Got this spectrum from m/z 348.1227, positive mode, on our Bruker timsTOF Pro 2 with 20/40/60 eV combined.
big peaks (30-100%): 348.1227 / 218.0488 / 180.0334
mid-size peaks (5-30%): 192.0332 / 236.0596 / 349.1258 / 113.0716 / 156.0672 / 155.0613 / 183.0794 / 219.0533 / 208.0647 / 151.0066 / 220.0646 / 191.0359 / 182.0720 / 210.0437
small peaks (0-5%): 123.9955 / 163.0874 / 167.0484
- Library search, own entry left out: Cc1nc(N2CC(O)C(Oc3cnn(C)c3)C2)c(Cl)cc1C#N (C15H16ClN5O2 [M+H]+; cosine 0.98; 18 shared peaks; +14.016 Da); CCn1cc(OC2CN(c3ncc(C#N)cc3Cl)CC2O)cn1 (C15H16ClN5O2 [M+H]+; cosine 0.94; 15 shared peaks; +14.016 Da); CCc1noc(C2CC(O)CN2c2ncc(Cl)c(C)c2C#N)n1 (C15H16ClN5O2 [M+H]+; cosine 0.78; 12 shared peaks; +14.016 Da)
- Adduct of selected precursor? [M+H]+
- So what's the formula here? C16H18ClN5O2
- Main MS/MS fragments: 218.0488 C11H9ClN3+, 192.0332 C9H7ClN3+, 180.0334 C8H7ClN3+
- What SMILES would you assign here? c1nn(CC)cc1OC1CN(c2nc(C)c(C#N)cc2Cl)CC1O
